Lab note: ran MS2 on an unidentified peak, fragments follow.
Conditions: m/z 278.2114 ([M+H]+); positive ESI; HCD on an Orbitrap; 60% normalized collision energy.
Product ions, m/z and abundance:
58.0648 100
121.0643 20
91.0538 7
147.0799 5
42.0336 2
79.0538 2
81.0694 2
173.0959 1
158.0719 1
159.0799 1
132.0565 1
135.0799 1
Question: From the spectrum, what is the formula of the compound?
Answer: C17H27NO2
Question: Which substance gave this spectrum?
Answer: venlafaxine
Question: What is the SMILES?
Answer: COc1ccc(C(CN(C)C)C2(O)CCCCC2)cc1
